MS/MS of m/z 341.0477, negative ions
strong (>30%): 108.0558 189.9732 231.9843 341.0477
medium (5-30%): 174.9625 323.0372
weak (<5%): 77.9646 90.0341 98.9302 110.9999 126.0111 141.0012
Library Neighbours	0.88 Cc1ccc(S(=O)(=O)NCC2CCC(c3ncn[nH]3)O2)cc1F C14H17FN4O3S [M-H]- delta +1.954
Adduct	[M-H]-
Neutral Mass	342.0553
Formula	C13H15ClN4O3S
Fragments	231.9843 C8H7ClNO3S-; 189.9732 C6H5ClNO2S-; 108.0558 C5H6N3-
Smiles	O=S(=O)(NCC1CCC(c2ncn[nH]2)O1)c1ccccc1Cl
Instrument	Bruker timsTOF Pro 2
Collision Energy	stepped 20/40/60 eV
Ccs	170.1
